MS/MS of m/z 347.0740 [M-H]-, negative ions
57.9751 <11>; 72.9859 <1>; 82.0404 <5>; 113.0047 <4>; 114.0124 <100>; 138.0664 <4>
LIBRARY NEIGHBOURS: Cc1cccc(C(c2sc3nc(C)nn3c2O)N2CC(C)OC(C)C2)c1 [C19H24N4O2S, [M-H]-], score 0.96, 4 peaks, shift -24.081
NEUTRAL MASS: 348.0812
CANDIDATE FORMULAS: C16H17ClN4OS (+0.3 ppm), C15H17N4O2PS (+0.8 ppm), C16H16F4O2S (+1.6 ppm), C21H16O3S (-2.1 ppm), C8H15F3N6O4S (-4.3 ppm); 58 CHNOPSFCl formulas within 5 ppm
FORMULA: C16H17ClN4OS
GROUPS: tertiary amine, benzene ring, pyrrolidine, thiazole, aryl chloride
SMILES: Cc1nc2sc(C(c3ccccc3Cl)N3CCCC3)c(O)n2n1
INSTRUMENT: Orbitrap ID-X
COLLISION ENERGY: NCE 60
